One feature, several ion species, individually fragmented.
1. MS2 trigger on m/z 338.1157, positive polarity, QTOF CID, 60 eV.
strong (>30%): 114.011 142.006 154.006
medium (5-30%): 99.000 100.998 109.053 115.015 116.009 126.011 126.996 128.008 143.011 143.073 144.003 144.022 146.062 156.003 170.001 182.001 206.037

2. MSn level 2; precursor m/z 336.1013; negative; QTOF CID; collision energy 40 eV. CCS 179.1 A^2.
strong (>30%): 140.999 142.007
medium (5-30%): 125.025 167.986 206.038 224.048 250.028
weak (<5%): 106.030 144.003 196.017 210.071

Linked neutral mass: 337.1084 from 338.1157 as [M+H]+, 337.1086 from 336.1013 as [M-H]-
Formula: C17H20ClNO4
Fragments: from the [M-H]- precursor, 250.028 C12H9ClNO3-; 206.038 C11H9ClNO-; 167.986 C7H3ClNO2-; 142.007 C6H5ClNO-; 125.025 C6H5O3-
Smiles: O=C(O)C1CC(C(=O)Nc2cc(Cl)ccc2OC2CCCC2)C1
